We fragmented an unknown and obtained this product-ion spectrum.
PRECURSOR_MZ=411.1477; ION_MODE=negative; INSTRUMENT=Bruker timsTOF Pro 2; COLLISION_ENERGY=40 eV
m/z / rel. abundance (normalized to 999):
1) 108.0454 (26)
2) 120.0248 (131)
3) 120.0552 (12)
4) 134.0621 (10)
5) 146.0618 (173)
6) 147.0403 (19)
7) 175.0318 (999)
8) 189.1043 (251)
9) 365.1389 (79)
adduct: [M+HCOO]-
neutral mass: 366.1492
precursor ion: C21H20FN4O4-
fragments: 365.1389 C20H18FN4O2-, 175.0318 C9H4FN2O-, 120.0248 C7H3FN-
neutral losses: CH2O2 (formic acid from the adduct) to 365.1389
formula: C20H19FN4O2
rdbe: 13
groups: nitrile; urea; benzene ring; pyridine; piperidine; aryl fluoride
smiles: N#Cc1ccc(CNC(=O)N2CC3CC(C2)c2cccc(=O)n2C3)cc1F
